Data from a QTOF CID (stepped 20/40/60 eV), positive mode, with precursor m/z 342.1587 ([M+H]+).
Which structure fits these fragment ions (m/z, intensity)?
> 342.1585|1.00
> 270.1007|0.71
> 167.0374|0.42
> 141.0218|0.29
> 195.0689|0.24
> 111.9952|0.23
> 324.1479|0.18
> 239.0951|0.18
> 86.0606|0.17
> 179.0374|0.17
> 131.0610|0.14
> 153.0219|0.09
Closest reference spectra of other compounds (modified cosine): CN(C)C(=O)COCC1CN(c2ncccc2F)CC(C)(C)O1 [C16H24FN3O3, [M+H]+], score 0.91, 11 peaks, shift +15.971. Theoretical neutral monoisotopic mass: 341.1506. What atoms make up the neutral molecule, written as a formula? C16H24ClN3O3. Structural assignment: CN(C)C(=O)COCC1CN(c2ccc(Cl)cn2)CC(C)(C)O1.
